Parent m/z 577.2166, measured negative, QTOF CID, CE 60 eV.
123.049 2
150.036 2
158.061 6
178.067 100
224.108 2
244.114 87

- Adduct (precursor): [2M-H]-
- Formula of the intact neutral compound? C16H16FNO3
- Which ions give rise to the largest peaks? 244.114 C15H15FNO-; 178.067 C10H9FNO-; 158.061 C10H8NO-
- Translate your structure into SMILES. O=C(O)Cc1ccc(NC(=O)C2CC3C=CC2C3)cc1F
